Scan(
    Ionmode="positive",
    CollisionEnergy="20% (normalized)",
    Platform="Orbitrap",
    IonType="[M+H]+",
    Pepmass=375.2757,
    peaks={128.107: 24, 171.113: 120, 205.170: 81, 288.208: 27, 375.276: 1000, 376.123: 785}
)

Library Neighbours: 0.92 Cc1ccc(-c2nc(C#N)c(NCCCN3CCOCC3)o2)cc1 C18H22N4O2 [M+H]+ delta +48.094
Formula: C21H34N4O2
Groups: tertiary amine; nitrile; morpholine
Smiles: CCCCC1CCC(c2nc(C#N)c(NCCCN3CCOCC3)o2)CC1
